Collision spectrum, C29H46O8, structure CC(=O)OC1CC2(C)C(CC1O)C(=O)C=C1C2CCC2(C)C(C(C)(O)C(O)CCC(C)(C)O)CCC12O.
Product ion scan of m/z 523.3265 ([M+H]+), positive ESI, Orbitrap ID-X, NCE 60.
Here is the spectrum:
mz: [69.069,81.069,173.096,107.085,123.080,165.127,97.064,93.069,145.101,95.049,105.069,131.085]
intensity: [100,89,64,58,58,42,37,34,32,31,30,28]
ann: ["C5H9+","C6H9+","C12H13O+","C8H11+","C8H11O+","C11H17O+","C6H9O+","C7H9+","C11H13+","C6H7O+","C8H9+","C10H11+"]
